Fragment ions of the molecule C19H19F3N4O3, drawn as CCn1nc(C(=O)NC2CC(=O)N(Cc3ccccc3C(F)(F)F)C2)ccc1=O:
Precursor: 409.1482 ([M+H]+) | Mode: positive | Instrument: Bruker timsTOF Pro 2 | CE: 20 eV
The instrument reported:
# s (above 30% of base peak)
222.0732 242.0795 409.1489
# m (5-30%)
159.0421 389.1426
# w (below 5%)
194.0782 202.0671 369.1362
CCS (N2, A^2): 195.6
